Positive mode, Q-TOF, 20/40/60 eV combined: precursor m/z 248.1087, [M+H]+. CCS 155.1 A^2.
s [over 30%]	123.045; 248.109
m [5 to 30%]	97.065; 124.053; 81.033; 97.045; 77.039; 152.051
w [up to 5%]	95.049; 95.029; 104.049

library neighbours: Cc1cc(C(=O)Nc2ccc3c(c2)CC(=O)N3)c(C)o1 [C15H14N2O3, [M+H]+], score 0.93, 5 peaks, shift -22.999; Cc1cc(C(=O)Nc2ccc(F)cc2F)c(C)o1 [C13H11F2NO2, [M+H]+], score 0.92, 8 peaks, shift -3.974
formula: C14H14FNO2
groups: amide; benzene ring; furan; aryl fluoride
smiles: Cc1ccc(NC(=O)c2cc(C)oc2C)c(F)c1
